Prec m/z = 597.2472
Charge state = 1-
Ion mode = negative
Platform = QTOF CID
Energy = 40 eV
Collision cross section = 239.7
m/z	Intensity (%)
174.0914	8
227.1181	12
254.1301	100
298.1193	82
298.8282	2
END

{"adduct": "[2M-H]-", "formula": "C16H17N3O3", "smiles": "O=C(O)Cn1cc(NC(=O)CC2CCc3ccccc32)cn1"}
